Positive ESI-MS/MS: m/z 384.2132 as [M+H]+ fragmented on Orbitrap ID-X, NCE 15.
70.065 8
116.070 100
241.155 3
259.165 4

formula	C18H29N3O6
fragments	259.165 C12H23N2O4+; 116.070 C5H10NO2+; 70.065 C4H8N+
diagnostic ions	70.065 = pyrrolinium (proline/pyrrolidine immonium)
smiles	CCCNC(=O)C1OC1C(=O)NC(C(=O)N1CCCC1C(=O)O)C(C)CC
